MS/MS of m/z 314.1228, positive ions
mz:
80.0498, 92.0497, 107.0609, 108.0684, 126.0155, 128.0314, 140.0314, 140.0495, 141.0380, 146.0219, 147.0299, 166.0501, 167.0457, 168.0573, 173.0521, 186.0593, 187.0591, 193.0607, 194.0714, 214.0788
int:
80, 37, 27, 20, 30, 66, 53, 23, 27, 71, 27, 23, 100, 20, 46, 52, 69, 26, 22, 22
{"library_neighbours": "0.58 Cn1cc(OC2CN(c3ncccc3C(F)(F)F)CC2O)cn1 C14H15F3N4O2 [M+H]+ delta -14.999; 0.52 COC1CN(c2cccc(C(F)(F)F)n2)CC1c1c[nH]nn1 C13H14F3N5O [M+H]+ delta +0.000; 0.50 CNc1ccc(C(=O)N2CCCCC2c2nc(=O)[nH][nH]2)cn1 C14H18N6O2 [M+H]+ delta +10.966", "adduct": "[M+H]+", "formula": "C13H14F3N5O", "precursor_ion": "C13H15F3N5O+", "smiles": "COC1CN(c2ncccc2C(F)(F)F)CC1c1c[nH]nn1", "instrument": "Bruker timsTOF Pro 2", "collision_energy": "60 eV", "ccs": "160.4"}
